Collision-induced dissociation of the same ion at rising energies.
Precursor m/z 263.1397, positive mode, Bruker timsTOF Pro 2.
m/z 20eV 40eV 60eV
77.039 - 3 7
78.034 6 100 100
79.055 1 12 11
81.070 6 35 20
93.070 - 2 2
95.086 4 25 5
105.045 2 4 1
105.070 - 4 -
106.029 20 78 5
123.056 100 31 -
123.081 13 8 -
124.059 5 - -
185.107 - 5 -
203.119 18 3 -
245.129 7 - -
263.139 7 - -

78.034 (C5H4N+) becomes the base peak at high energy, while 123.056 (C6H7N2O+) holds that role at low energy.
adduct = [M+H]+
formula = C14H18N2O3
smiles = O=C(O)CC1(NC(=O)c2ccccn2)CCCCC1
